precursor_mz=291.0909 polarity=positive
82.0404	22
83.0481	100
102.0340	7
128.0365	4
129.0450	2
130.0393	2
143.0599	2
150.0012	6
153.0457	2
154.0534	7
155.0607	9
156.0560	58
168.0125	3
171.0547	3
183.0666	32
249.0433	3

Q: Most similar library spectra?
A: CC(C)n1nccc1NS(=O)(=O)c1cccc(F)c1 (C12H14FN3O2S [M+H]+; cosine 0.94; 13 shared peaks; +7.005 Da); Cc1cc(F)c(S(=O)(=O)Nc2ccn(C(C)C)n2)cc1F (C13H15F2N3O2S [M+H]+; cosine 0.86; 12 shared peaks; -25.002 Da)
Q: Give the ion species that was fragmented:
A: [M+H]+
Q: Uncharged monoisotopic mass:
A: 290.0837
Q: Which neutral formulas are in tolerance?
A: C13H14N4O2S (-0.4 ppm), C10H18ClF3N2S (+1.7 ppm), C8H14F4N4OS (+4.1 ppm), C12H19Cl2F3 (+7.0 ppm), C13H11FN4O3 (+7.3 ppm); 48 CHNOPSFCl formulas within 10 ppm
Q: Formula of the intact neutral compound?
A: C13H14N4O2S
Q: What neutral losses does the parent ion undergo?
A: C3H6 (propene) to 249.0433
Q: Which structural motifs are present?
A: nitrile, sulfonamide, benzene ring, pyrazole
Q: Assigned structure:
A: CC(C)n1nccc1NS(=O)(=O)c1ccc(C#N)cc1
Q: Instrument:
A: Bruker timsTOF Pro 2
Q: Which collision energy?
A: 40 eV
Q: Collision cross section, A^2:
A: 169.2
